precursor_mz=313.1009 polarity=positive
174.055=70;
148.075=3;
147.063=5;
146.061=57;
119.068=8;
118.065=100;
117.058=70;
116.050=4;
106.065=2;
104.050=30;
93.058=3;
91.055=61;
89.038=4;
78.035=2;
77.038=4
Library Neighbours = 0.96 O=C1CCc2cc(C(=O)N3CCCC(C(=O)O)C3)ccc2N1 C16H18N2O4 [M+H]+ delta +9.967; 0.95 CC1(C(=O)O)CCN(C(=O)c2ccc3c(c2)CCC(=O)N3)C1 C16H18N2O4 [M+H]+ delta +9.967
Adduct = [M+H]+
Neutral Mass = 312.0932
Candidate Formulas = C10H16N8S2 (-1.0 ppm), C17H16N2O2S (+1.2 ppm), C16H21ClO2S (-4.7 ppm), C11H18F2N2O4S (-6.1 ppm), C9H13ClN10O (-8.4 ppm); 57 CHNOPSFCl formulas within 10 ppm
Formula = C17H16N2O2S
Fragments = 174.055 C10H8NO2+; 146.061 C9H8NO+; 118.065 C8H8N+; 117.058 C8H7N+; 91.055 C7H7+
Smiles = CSc1cccc(NC(=O)c2ccc3c(c2)CCC(=O)N3)c1
Instrument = Bruker timsTOF Pro 2
Collision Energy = 60 eV
Ccs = 180.5
